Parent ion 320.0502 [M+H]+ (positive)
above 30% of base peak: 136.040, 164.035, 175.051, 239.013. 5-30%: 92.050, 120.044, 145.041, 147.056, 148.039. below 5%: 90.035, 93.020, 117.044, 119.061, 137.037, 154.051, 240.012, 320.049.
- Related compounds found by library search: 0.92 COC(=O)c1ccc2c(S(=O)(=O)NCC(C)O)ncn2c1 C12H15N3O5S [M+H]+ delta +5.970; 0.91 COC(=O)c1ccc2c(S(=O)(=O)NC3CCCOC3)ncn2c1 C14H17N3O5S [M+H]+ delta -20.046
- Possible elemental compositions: C14H7F6NO (-0.8 ppm), C11H11F2N3O4S (-2.9 ppm), C10H9F3N5O2P (-5.2 ppm), C14H7F2N3O4 (+7.7 ppm), C10H6FN9OS (+9.1 ppm); 76 CHNOPSFCl formulas within 10 ppm
- From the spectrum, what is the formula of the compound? C11H11F2N3O4S
- Structural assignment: COC(=O)c1ccc2c(S(=O)(=O)NCC(F)F)ncn2c1
- Which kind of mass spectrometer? Bruker timsTOF Pro 2
- Which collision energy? 20/40/60 eV combined
- CCS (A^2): 165.0
